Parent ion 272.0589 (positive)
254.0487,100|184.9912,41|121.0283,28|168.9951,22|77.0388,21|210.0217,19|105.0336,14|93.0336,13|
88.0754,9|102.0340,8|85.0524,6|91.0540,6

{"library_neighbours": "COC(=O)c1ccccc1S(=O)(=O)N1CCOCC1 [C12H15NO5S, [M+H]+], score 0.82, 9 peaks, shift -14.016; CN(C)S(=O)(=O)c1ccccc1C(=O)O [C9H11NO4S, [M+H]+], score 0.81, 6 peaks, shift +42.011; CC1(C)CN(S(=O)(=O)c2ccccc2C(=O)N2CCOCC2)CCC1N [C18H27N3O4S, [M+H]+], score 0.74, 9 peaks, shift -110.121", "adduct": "[M+H]+", "candidate_formulas": "C6H12Cl2FN7 (+0.4 ppm), C11H13NO5S (+0.7 ppm), C12H9N5OS (-4.3 ppm), C8H11F2NO7 (+4.7 ppm), C9H10ClF4N3 (+6.2 ppm); 32 CHNOPSFCl formulas within 10 ppm", "formula": "C11H13NO5S", "fragments": "254.0487 C11H12NO4S+; 210.0217 C9H8NO3S+; 184.9912 C7H5O4S+; 168.9951 C7H5O3S+; 121.0283 C7H5O2+; 105.0336 C7H5O+; 93.0336 C6H5O+; 77.0388 C6H5+", "neutral_losses": "H2O (water) to 254.0487, C4H9NO (morpholine) to 184.9912", "smiles": "O=C(O)c1ccccc1S(=O)(=O)N1CCOCC1", "instrument": "Bruker timsTOF Pro 2", "collision_energy": "20/40/60 eV combined", "ccs": "149.0"}
